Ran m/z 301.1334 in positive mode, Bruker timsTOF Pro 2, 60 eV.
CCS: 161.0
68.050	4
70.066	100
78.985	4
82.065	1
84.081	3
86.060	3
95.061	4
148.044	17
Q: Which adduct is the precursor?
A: [M+H]+
Q: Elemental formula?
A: C12H20N4O3S
Q: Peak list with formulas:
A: 148.044 C5H10NO2S+; 95.061 C5H7N2+; 78.985 CH3O2S+; 70.066 C4H8N+; 68.050 C4H6N+
Q: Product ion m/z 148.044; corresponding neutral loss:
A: C7H11N3O
Q: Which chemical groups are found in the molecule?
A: amide; sulfonamide; pyrrolidine; pyrazole
Q: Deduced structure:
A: C1CC(C(=O)NC(C)Cn2cccn2)N(S(C)(=O)=O)C1
